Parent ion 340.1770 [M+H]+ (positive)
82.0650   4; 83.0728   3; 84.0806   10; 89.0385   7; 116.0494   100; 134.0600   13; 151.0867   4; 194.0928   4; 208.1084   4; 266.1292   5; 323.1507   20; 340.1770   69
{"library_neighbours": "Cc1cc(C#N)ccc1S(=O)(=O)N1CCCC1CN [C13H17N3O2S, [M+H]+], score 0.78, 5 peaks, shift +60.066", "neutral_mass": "339.1695", "formula": "C18H21N5O2", "fragments": "323.1507 C18H19N4O2+, 266.1292 C16H16N3O+, 116.0494 C8H6N+, 89.0385 C7H5+, 84.0806 C5H10N+", "neutral_losses": "H3N (ammonia) to 323.1507", "name": "Alogliptin", "smiles": "Cn1c(=O)cc(N2CCCC(N)C2)n(Cc2ccccc2C#N)c1=O", "instrument": "Orbitrap ID-X, MSn scans merged into one pseudo-MS2", "collision_energy": "stepped or merged NCE 15/20/40/60"}
